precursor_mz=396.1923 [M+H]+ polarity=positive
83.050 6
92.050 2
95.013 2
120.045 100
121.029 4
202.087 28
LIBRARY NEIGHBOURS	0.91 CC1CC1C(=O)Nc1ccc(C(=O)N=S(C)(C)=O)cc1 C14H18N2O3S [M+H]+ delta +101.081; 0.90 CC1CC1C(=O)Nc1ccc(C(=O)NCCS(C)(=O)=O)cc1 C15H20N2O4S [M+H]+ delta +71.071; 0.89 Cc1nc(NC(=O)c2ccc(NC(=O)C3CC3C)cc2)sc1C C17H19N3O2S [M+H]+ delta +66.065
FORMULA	C22H25N3O4
PRECURSOR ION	C22H26N3O4+
RDBE	12
SMILES	C1(NC(=O)c2ccc(NC(=O)C3CC3C)cc2)CCN(C(=O)c2ccco2)CC1
INSTRUMENT	Bruker timsTOF Pro 2
COLLISION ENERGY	40 eV
CCS	193.0
